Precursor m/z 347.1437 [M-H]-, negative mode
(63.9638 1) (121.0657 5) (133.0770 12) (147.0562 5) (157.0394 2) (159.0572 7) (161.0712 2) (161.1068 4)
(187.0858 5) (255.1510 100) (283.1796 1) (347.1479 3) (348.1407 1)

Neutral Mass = 348.1508
Formula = C18H24N2O3S
Fragments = 255.1510 C16H19N2O-, 159.0572 C9H7N2O-, 133.0770 C8H9N2-
Rdbe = 8
Smiles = Cc1ccc(NC(=O)CC2=CCCCC2)cc1N1CCCS1(=O)=O
Instrument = Bruker timsTOF Pro 2
Collision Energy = 40 eV
Ccs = 189.8
